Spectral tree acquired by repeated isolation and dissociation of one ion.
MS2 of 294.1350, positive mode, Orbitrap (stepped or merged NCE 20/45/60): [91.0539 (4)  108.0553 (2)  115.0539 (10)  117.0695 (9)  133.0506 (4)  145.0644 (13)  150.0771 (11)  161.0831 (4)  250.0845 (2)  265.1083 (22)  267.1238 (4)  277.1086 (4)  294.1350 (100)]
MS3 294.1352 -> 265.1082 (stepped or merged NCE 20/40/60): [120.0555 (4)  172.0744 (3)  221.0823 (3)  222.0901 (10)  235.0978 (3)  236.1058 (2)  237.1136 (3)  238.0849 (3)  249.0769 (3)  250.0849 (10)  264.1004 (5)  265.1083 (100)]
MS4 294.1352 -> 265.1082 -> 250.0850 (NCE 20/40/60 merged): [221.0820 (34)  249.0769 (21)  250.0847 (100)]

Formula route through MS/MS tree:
C16H16N5O+ -(CH3N)-> C15H13N4O+ -(CH3)-> C14H10N4O+
ADDUCT	[M+H-H2O]+
FORMULA	C16H17N5O2
SMILES	Cn1cnc2c(NCC(O)c3ccc4c(c3)CCO4)ncnc21
